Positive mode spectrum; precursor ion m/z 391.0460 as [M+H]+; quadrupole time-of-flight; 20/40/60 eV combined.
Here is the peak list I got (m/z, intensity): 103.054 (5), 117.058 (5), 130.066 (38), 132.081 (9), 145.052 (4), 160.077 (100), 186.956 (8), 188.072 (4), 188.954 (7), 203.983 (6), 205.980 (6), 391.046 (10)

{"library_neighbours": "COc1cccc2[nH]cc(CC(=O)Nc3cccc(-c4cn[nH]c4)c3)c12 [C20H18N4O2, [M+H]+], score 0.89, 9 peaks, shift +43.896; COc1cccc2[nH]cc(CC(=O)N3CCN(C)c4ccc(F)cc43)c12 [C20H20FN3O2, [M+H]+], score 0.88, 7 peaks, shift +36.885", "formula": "C18H16BrFN2O2", "precursor_ion": "C18H17BrFN2O2+", "fragments": "203.983 C7H8BrFN+, 188.072 C11H10NO2+, 186.956 C7H5BrF+, 145.052 C9H7NO+, 117.058 C8H7N+", "groups": "amide, methoxy, benzene ring, indole, aryl fluoride, aryl bromide", "name": "N-[(5-bromo-2-fluorophenyl)methyl]-2-(4-methoxy-1H-indol-3-yl)acetamide", "smiles": "COc1cccc2[nH]cc(CC(=O)NCc3cc(Br)ccc3F)c12"}
